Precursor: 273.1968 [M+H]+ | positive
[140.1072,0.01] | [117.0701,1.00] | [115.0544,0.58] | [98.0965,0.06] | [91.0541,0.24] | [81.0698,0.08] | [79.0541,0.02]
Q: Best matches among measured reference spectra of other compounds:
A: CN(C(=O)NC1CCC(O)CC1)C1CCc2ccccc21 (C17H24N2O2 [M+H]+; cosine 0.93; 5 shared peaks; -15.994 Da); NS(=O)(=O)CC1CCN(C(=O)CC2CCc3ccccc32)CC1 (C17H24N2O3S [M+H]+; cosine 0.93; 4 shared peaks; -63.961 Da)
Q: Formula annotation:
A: C17H24N2O
Q: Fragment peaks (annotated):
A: 117.0701 C9H9+, 115.0544 C9H7+, 98.0965 C6H12N+, 91.0541 C7H7+, 81.0698 C6H9+
Q: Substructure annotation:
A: amide, secondary amine, benzene ring
Q: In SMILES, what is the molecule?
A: CC(=O)NC1CCC(NCC2Cc3ccccc32)CC1
Q: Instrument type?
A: Bruker timsTOF Pro 2
Q: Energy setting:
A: 40 eV
Q: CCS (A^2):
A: 164.9
